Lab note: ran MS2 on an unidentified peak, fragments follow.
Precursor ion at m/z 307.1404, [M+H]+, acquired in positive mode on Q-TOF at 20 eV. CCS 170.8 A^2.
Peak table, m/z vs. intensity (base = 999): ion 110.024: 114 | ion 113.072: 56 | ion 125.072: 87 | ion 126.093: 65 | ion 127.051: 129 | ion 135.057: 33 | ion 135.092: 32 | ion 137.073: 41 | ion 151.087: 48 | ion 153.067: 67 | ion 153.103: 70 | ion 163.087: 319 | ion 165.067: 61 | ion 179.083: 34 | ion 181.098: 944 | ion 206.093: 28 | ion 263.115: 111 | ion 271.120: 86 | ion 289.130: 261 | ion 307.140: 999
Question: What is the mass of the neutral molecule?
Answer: 306.1328
Question: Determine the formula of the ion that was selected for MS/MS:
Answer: C14H19N4O4+
Question: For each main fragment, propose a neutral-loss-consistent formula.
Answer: 289.130 C14H17N4O3+, 271.120 C14H15N4O2+, 263.115 C12H15N4O3+, 181.098 C9H13N2O2+, 163.087 C9H11N2O+, 127.051 C5H7N2O2+, 125.072 C6H9N2O+, 110.024 C5H4NO2+
Question: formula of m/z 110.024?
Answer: C5H4NO2+
Question: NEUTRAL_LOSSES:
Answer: H2O (water) to 289.130; H4O2 (two waters) to 271.120
Question: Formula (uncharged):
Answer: C14H18N4O4
Question: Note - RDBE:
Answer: 8
Question: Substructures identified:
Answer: amide, pyrazole
Question: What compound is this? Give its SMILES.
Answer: CCn1cc(OC2COCC2NC(=O)c2ocnc2C)cn1
Question: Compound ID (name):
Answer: N-[(3S,4S)-4-[(1-ethyl-1H-pyrazol-4-yl)oxy]oxolan-3-yl]-4-methyl-1,3-oxazole-5-carboxamide
